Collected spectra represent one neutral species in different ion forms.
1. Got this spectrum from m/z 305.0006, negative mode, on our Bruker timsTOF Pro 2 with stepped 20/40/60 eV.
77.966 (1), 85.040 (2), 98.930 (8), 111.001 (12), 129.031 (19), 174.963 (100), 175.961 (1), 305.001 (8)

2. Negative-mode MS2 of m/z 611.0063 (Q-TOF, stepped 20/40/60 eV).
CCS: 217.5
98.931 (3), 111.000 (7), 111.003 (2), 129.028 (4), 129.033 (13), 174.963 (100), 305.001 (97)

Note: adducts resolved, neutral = 306.0079 from 305.0006 as [M-H]-, 306.0068 from 611.0063 as [2M-H]-.
Determine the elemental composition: C10H11ClN2O5S. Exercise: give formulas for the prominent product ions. from the [2M-H]- precursor, 305.001 C10H10ClN2O5S-; 174.963 C6H4ClO2S-; 111.000 C6H4Cl-. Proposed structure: c1(S(=O)(=O)NCC(=O)NCC(=O)O)ccccc1Cl. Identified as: 2-[2-(2-chlorobenzenesulfonamido)acetamido]acetic acid.
